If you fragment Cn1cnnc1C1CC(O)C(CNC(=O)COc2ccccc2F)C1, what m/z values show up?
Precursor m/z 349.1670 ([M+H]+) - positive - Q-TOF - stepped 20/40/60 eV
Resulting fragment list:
**Dominant (>30%)** 162.103, 331.157, 349.168
**Intermediate (5-30%)** 84.056, 110.072, 147.080, 148.088, 160.088
Ion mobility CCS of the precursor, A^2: 184.0
